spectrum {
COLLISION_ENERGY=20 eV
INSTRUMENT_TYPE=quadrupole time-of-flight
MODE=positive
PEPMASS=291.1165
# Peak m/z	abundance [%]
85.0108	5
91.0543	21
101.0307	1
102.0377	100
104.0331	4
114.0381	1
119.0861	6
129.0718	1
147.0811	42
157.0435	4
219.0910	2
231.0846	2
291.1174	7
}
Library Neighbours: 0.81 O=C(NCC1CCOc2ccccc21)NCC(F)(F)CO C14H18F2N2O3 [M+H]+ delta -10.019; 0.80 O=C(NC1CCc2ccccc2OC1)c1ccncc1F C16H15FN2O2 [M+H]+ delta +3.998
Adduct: [M+H-H2O]+
Candidate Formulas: C9H19F3N2O6 (+0.9 ppm), C15H20N2O3S (+1.1 ppm), C12H22Cl2N4O (+8.8 ppm); 43 CHNOPSFCl formulas within 10 ppm
Formula: C15H20N2O3S
Fragments: 147.0811 C10H11O+, 102.0377 C4H8NS+, 91.0543 C7H7+
Smiles: C=CCOc1ccccc1CNC(=O)NC1CCS(=O)C1
